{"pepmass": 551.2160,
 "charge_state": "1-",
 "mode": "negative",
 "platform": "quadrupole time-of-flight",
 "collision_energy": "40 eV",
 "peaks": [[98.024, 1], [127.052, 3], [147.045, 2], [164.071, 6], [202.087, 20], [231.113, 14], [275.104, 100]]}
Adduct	[2M-H]-
Formula	C14H16N2O4
Precursor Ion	C28H31N4O8-
Smiles	O=C1CC(C(=O)NC(Cc2ccccc2)C(=O)O)CN1
Name	(2R)-2-[(5-oxopyrrolidin-3-yl)formamido]-3-phenylpropanoic acid
